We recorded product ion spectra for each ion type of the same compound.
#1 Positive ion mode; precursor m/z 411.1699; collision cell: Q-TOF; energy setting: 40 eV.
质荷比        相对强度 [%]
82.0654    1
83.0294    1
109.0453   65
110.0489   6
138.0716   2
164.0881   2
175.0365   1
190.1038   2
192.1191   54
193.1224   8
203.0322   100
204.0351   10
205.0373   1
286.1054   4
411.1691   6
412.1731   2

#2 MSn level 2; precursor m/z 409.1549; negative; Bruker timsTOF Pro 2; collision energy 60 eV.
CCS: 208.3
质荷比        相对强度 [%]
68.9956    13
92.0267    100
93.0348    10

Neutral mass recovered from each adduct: 410.1626 from 411.1699 as [M+H]+, 410.1622 from 409.1549 as [M-H]-.
FORMULA: C21H22F4N2O2
FRAGMENTS: from the [M-H]- precursor, 93.0348 C6H5O-; 92.0267 C6H4O-; 68.9956 CF3-
SMILES: C1CC(NC(=O)c2ccc(OCC(F)(F)F)cc2)CCN1Cc1ccccc1F
